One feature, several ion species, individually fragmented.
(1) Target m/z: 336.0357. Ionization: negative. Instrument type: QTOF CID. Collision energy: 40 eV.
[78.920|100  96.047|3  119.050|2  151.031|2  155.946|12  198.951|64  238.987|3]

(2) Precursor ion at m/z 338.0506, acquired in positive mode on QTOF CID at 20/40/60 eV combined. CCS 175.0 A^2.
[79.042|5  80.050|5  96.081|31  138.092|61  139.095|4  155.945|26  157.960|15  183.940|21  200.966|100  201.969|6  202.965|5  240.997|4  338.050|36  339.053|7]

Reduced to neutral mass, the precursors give 337.0430 from 336.0357 as [M-H]-; 337.0433 from 338.0506 as [M+H]+.
Q: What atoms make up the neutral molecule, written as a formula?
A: C14H16BrN3O2
Q: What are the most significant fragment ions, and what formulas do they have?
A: from the [M+H]+ precursor, 200.966 C6H6BrN2O+, 183.940 C6H3BrNO+, 155.945 C5H3BrN+, 138.092 C8H12NO+, 96.081 C6H10N+
Q: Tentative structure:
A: Cc1noc(C)c1C(C)(C)NC(=O)c1cncc(Br)c1
